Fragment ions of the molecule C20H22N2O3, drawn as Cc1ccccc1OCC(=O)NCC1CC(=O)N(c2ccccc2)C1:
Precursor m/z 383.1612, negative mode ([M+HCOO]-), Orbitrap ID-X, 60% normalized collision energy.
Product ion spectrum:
**S (30-100%)** 107.0497 [C7H7O-]; 44.9977
**M (5-30%)** 160.0761 [C10H10NO-]; 106.0657 [C7H8N-]
**W (0-5%)** 174.0918 [C11H12NO-]; 92.0500 [C6H6N-]
